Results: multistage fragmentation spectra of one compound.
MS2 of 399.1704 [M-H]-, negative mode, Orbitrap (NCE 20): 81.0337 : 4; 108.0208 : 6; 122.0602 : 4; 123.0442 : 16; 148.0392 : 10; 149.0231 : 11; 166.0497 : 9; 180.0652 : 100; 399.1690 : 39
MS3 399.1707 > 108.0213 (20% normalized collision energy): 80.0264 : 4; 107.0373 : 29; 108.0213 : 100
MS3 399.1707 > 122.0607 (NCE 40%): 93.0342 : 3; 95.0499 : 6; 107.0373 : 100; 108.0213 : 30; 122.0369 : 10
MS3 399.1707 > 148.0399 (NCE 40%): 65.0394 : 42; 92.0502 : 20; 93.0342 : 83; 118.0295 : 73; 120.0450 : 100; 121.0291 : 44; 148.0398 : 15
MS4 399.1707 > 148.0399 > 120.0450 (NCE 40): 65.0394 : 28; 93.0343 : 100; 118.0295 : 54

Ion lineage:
C25H23N2O3- -(C19H19N2O)-> C6H4O2-
C25H23N2O3- -(C18H15NO2)-> C7H8NO-
C25H23N2O3- -(C17H17NO)-> C8H6NO2- -(CO)-> C7H6NO-
Question: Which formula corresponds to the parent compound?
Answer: C25H24N2O3
Question: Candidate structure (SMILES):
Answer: COc1ccccc1OCC(=O)NCC(c1ccccc1)c1c[nH]c2ccccc12
